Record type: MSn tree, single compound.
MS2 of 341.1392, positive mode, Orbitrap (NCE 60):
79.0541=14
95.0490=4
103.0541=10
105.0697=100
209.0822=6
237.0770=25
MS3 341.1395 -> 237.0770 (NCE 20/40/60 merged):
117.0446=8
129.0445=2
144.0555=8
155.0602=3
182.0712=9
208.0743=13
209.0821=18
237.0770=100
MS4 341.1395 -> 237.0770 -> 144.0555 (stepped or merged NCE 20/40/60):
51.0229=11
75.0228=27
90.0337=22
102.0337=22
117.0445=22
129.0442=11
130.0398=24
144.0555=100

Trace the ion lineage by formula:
C21H17N4O+ -(C8H8)-> C13H9N4O+
Adduct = [M+H]+
Formula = C21H16N4O
Smiles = c1ccc(CCn2c(-c3ccco3)nc3nc4ccccc4nc32)cc1
